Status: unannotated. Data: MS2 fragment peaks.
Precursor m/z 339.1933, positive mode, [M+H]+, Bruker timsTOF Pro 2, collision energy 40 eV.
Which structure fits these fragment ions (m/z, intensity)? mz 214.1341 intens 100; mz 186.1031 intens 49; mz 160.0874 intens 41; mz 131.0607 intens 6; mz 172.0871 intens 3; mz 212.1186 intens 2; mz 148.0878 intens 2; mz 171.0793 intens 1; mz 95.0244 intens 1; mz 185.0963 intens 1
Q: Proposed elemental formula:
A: C18H22N6O
Q: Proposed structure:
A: C1CC(n2ccc(C(=O)NC)n2)CN(c2cc(C)nc(C)c2C#N)C1
